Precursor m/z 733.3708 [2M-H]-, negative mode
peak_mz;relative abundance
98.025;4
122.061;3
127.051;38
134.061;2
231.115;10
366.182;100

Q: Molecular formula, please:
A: C21H25N3O3
Q: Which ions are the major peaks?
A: 366.182 C21H24N3O3-; 231.115 C13H15N2O2-; 127.051 C5H7N2O2-
Q: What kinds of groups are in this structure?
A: amide; lactam; benzene ring; pyridine
Q: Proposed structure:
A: Cc1cc(C)c(CNC(=O)C2CC(=O)N(CCc3ccccc3)C2)c(=O)[nH]1
Q: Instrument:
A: Bruker timsTOF Pro 2
Q: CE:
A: 20/40/60 eV combined
Q: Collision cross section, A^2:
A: 261.1
